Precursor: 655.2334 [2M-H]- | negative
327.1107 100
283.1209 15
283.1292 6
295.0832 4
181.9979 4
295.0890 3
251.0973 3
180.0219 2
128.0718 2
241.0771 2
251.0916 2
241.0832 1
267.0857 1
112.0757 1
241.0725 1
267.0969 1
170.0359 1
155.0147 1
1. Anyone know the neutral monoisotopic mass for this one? 328.1190
2. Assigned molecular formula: C15H21ClN2O4
3. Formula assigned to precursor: C30H41Cl2N4O8-
4. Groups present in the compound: carboxylic acid; amide; methoxy; tertiary amine; benzene ring; aryl chloride
5. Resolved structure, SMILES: COc1cc(Cl)c(C)cc1NC(=O)CN(CC(=O)O)C(C)C
6. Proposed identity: 2-({[(4-chloro-2-methoxy-5-methylphenyl)carbamoyl]methyl}(propan-2-yl)amino)acetic acid
7. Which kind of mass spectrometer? Bruker timsTOF Pro 2
8. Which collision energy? 40 eV
9. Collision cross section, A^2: 250.0
